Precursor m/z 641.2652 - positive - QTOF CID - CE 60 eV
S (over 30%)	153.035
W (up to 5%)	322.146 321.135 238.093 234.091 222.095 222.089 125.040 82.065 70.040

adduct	[2M+H]+
formula	C15H17FN4O3
rdbe	9
smiles	COc1cccc(C(=O)N2CCC(O)(Cn3ccnn3)C2)c1F
